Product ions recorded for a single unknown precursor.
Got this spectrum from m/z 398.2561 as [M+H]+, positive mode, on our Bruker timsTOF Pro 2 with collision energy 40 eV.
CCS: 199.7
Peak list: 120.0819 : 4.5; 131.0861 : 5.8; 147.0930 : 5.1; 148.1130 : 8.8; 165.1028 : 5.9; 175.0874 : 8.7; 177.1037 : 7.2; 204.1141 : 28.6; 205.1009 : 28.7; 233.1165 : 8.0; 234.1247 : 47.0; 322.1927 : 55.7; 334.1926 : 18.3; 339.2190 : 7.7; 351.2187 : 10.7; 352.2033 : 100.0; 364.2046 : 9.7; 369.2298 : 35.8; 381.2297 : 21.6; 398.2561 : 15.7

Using [M+H]+, the arithmetic 398.2561 - 1.0073 gives 397.2488 Da for M.
Within 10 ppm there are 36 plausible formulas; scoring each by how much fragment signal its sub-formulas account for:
C19H32FN5O3 -0.2 ppm, 86%
C13H33FN9O2P +2.4 ppm, 81%
C22H31N5O2 +2.6 ppm, 93%
C17H32ClN9 +4.8 ppm, 84%
best_formula=C22H31N5O2 ppm_error=+2.6 rdbe=10
Subformula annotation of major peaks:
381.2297 C22H29N4O2+, loss of ammonia (H3N)
369.2298 C21H29N4O2+, loss of CH3N
364.2046 C22H26N3O2+, loss of H6N2
352.2033 C21H26N3O2+, loss of CH6N2
351.2187 C21H27N4O+, loss of CH5NO
334.1926 C21H24N3O+, loss of CH8N2O
322.1927 C20H24N3O+, loss of C2H8N2O
234.1247 C12H16N3O2+, loss of C10H16N2
204.1141 C11H14N3O+, loss of C11H18N2O
Parts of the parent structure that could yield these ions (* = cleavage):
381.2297 *C(CNC(=O)Cn1cnc2c1CCNC21CCOCC1)c1ccccc1CC
369.2298 *Cc1c(C2(*)CCOCC2)ncn1CC(=O)NCC(N)c1ccccc1CC
234.1247 *C(=O)Cn1cnc2c1CCNC21CCOCC1
204.1141 *Cn1cnc2c1CCNC21CCOCC1
The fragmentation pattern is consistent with n1cn(CC(=O)NCC(N)c2ccccc2CC)c2c1C1(CCOCC1)NCC2, formula C22H31N5O2.
